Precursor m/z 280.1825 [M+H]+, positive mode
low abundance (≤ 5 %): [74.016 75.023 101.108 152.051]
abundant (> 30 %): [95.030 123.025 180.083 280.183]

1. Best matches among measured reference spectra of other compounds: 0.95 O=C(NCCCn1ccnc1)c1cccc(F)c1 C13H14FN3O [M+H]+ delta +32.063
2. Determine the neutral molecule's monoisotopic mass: 279.1747
3. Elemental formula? C15H22FN3O
4. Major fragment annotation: 180.083 C10H11FNO+, 123.025 C7H4FO+, 95.030 C6H4F+
5. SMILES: CN1CCN(CCCNC(=O)c2cccc(F)c2)CC1
6. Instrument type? Bruker timsTOF Pro 2
7. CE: stepped 20/40/60 eV
8. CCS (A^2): 165.2
